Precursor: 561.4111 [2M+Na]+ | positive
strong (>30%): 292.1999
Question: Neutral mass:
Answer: 269.2103
Question: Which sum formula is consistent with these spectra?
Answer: C14H27N3O2
Question: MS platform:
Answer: Bruker timsTOF Pro 2
Question: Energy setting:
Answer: 40 eV
Question: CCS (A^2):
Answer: 242.5
